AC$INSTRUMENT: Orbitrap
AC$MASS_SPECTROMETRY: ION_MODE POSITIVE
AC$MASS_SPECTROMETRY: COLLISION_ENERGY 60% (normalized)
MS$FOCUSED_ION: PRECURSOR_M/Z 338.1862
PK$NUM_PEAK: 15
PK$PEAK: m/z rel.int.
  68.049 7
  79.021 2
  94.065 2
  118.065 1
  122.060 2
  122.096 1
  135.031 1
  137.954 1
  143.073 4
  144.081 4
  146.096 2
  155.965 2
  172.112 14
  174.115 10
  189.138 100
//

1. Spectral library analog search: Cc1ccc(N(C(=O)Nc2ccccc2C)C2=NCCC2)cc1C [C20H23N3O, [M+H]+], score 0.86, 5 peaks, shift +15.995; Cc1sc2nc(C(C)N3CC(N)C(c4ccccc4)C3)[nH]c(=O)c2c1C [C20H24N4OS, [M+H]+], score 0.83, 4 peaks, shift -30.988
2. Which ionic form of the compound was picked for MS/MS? [M+H]+
3. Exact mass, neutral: 337.1790
4. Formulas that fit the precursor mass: C12H24F5N3O2 (+0.2 ppm), C20H23N3O2 (-0.3 ppm), C15H24ClN7 (+2.2 ppm), C13H23N9S (-2.3 ppm); 14 CHNOPSFCl formulas within 5 ppm
5. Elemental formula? C20H23N3O2
6. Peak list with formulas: 189.138 C12H17N2+, 174.115 C11H14N2+, 172.112 C12H14N+, 144.081 C10H10N+, 68.049 C4H6N+
7. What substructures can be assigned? methoxy; urea; benzene ring
8. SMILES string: CCc1ccc(N(C(=O)Nc2ccccc2OC)C2=NCCC2)cc1
